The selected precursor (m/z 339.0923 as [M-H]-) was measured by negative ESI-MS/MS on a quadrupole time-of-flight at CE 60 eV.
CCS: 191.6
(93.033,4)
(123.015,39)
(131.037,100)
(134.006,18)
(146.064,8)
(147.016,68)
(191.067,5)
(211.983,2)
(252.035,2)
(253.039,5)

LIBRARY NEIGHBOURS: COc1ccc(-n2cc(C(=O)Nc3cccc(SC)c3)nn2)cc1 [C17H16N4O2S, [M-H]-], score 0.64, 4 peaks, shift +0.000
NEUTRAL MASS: 340.0994
FORMULA: C17H16N4O2S
PRECURSOR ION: C17H15N4O2S-
RDBE: 12
SMILES: COc1cccc(-n2cc(C(=O)Nc3ccc(SC)cc3)nn2)c1
